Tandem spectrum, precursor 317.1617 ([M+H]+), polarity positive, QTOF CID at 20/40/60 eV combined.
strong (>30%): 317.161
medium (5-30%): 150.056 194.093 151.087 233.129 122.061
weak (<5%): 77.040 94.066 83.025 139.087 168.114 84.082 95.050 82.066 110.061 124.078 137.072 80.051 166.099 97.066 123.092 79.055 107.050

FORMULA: C16H20N4O3
SMILES: Cc1noc(C2CCCN(C(=O)c3noc4c3CCCC4)C2)n1
